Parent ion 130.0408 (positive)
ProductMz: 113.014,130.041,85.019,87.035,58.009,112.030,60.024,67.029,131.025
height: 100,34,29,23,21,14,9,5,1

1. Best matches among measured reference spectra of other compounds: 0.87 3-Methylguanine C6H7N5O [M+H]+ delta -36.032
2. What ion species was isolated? [M+H]+
3. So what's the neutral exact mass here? 129.0338
4. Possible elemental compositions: C4H4FN3O (-2.5 ppm)
5. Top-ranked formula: C4H4FN3O
6. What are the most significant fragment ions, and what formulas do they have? 113.014 C4H2FN2O+; 112.030 C4H3FN3+; 87.035 C3H4FN2+; 85.019 C3H2FN2+; 67.029 C3H3N2+
7. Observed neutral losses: H3N (ammonia) to 113.014, H2O (water) to 112.030
8. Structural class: Pyrimidines and pyrimidine derivatives
9. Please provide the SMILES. [nH]1c(N)c(F)cnc1=O
10. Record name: 5-Fluorocytosine
11. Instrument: Orbitrap ID-X
12. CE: 45% (normalized)
